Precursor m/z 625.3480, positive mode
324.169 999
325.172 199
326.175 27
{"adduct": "[2M+Na]+", "neutral_mass": "301.1790", "formula": "C17H23N3O2", "fragments": "324.169 C17H23N3NaO2+", "instrument": "Bruker timsTOF Pro 2", "collision_energy": "40 eV", "ccs": "261.6"}
